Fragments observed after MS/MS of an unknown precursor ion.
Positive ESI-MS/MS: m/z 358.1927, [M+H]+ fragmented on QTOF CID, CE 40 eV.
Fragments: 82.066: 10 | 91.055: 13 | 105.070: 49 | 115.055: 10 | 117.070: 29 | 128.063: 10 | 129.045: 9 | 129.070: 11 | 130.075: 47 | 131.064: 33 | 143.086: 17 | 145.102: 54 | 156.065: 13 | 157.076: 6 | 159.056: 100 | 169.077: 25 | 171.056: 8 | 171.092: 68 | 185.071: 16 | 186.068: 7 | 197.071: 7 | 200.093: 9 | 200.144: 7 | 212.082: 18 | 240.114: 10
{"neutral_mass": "357.1841", "formula": "C23H23N3O", "rdbe": "14", "groups": "amide; benzene ring; pyridine", "smiles": "Cc1ccccc1C1CC(N(C(=O)c2cnc3cccnc3c2)C2CC2)C1"}
